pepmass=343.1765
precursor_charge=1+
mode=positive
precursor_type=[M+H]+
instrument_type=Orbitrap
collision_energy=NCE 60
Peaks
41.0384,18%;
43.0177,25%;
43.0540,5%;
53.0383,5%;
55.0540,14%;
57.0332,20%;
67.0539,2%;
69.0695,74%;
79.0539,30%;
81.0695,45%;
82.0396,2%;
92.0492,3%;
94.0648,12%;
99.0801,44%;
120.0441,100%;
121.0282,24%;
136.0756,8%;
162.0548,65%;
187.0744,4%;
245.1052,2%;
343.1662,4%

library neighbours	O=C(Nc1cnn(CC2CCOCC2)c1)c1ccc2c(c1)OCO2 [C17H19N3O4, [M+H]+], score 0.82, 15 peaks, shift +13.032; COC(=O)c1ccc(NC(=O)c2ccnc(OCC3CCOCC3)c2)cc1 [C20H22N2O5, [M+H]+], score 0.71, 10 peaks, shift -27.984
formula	C18H22N4O3
precursor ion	C18H23N4O3+
fragments	162.0548 C9H8NO2+, 120.0441 C7H6NO+, 99.0801 C6H11O+, 81.0695 C6H9+, 69.0695 C5H9+
smiles	c1nn(CC2CCOCC2)cc1NC(=O)c1ccc(NC(C)=O)cc1
